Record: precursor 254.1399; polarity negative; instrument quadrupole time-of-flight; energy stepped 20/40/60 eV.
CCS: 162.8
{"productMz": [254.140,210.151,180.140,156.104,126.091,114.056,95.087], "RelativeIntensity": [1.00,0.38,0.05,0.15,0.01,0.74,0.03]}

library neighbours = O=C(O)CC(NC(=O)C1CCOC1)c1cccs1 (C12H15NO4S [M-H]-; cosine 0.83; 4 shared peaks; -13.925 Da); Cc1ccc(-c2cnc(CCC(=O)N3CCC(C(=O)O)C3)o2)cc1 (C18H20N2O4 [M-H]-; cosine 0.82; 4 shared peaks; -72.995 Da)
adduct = [M-H]-
candidate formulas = C13H21NO4 (+0.5 ppm), C11H23F2NOS (+1.3 ppm), C7H22N5O3P (+4.5 ppm), C11H18FN5O (-9.3 ppm); 8 CHNOPSFCl formulas within 10 ppm
formula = C13H21NO4
fragments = 210.151 C12H20NO2-, 156.104 C8H14NO2-, 114.056 C5H8NO2-
neutral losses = CO2 (carbon dioxide) to 210.151
smiles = C1CN(C(=O)CCC2CCOCC2)CC1C(=O)O
